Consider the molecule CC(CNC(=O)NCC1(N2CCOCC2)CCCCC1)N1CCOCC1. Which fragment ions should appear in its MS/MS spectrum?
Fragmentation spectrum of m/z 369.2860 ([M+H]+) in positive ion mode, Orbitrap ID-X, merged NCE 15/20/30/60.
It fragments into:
large, above 30% of base peak: m/z 88.075 [C4H10NO+], 225.160 [C12H21N2O2+], 369.286 [C19H37N4O3+]
medium, 5-30%: m/z 58.065 [C3H8N+], 70.065 [C4H8N+], 95.085 [C7H11+], 101.071 [C4H9N2O+], 128.107 [C7H14NO+], 145.133 [C7H17N2O+], 171.113 [C8H15N2O2+], 195.149 [C11H19N2O+], 199.180 [C11H23N2O+], 282.218 [C15H28N3O2+]
small, below 5%: m/z 67.054 [C5H7+], 93.070 [C7H9+], 112.112 [C7H14N+], 138.091 [C8H12NO+], 197.107
